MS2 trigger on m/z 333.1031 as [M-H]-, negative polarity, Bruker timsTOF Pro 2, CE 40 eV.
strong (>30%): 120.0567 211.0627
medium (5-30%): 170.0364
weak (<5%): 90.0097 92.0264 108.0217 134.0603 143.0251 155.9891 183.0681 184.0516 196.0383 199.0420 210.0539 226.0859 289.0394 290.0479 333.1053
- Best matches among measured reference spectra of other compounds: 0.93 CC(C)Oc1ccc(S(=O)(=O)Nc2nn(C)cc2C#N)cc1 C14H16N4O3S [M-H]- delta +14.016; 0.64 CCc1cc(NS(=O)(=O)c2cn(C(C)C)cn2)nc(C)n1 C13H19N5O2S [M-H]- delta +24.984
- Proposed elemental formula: C15H18N4O3S
- Annotation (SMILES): Cc1c(C#N)c(NS(=O)(=O)c2ccc(OC(C)C)cc2)nn1C
- Record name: N-(4-cyano-1,5-dimethyl-1H-pyrazol-3-yl)-4-(propan-2-yloxy)benzene-1-sulfonamide
